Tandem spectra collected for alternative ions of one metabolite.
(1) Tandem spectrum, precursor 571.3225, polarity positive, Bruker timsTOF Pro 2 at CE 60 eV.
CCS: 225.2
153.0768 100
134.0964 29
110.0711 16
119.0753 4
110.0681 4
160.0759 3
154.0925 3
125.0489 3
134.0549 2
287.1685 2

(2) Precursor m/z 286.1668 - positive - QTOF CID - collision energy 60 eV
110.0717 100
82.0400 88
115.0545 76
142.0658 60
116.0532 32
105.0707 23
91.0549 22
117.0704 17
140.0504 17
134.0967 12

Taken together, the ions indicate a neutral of 285.1576 from 571.3225 as [2M+H]+, 285.1595 from 286.1668 as [M+H]+.
Question: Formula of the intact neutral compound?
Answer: C15H19N5O
Question: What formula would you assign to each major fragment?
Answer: from the [2M+H]+ precursor, 160.0759 C10H10NO+; 153.0768 C6H9N4O+; 134.0964 C9H12N+; 110.0711 C5H8N3+
Question: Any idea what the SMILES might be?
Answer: CCn1cnnc1CNC(=O)N1CCc2ccccc2C1
